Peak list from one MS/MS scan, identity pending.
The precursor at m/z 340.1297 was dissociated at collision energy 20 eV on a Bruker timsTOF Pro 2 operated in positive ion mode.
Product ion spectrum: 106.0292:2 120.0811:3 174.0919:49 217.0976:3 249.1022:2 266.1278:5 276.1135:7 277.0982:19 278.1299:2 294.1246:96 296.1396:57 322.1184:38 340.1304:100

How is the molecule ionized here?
[M+H]+
Formula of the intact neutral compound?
C18H17N3O4
Q: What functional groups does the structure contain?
carboxylic acid; amide; lactam; benzene ring; pyridine
Tentative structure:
CC1CC(NC(=O)c2ccc(C(=O)O)nc2)C(=O)N1c1ccccc1
Identify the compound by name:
5-[(5-methyl-2-oxo-1-phenylpyrrolidin-3-yl)carbamoyl]pyridine-2-carboxylic acid
